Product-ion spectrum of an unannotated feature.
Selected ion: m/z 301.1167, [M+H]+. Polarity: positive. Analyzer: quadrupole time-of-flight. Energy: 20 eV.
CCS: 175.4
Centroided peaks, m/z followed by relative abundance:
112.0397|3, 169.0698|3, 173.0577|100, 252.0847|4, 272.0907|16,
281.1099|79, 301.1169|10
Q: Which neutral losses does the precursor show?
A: FH (hydrogen fluoride) to 281.1099
Q: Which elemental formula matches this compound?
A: C14H15F3N2O2
Q: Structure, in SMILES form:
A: Cc1cc(C(F)(F)F)ccc1CNC(=O)C1CNC(=O)C1
